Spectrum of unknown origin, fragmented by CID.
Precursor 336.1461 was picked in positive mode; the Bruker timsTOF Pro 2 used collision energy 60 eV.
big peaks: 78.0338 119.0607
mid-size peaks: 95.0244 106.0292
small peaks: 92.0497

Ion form [M+H]+; neutral M computed as 336.1461 - 1.0073 = 335.1388.
Against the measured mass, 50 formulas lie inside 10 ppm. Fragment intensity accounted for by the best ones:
C13H20F3N5S -1.0 ppm, 100%
C15H18FN5O3 -1.6 ppm, 100%
C18H17N5O2 +1.8 ppm, 100%
C16H22N3O3P -3.1 ppm, 100%
C13H18ClN9 +4.3 ppm, 100%
No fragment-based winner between C18H17N5O2 and C13H18ClN9; C18H17N5O2 is assigned (+1.8 ppm, RDBE 13).
Fragment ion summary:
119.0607 C7H7N2+, loss of C11H11N3O2
106.0292 C6H4NO+, loss of C12H14N4O
95.0244 C4H3N2O+, loss of C14H15N3O
78.0338 C5H4N+, loss of C13H14N4O2
Substructure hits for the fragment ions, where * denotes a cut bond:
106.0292 *C(=O)c1ccncc1
95.0244 *C(=O)c1cc[nH]n1
78.0338 *c1ccncc1
The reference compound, CN(C(=O)c1ccncc1)c1ccc(CNC(=O)c2cc[nH]n2)cc1, has the formula C18H17N5O2.
